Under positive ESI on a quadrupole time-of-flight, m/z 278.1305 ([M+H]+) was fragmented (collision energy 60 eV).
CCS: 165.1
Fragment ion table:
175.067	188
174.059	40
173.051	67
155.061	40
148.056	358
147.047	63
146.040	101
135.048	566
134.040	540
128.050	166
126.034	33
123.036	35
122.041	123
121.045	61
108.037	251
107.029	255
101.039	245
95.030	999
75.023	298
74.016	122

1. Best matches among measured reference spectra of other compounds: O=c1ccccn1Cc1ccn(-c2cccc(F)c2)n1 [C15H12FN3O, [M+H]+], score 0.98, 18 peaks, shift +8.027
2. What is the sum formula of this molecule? C14H16FN3O2
3. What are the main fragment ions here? 175.067 C10H8FN2+; 174.059 C10H7FN2+; 173.051 C10H6FN2+; 146.040 C9H5FN+; 128.050 C9H6N+; 126.034 C9H4N+; 95.030 C6H4F+; 75.023 C6H3+
4. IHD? 8
5. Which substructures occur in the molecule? carboxylic acid; tertiary amine; benzene ring; pyrazole; aryl fluoride
6. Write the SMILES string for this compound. CN(CCC(=O)O)Cc1ccn(-c2cccc(F)c2)n1
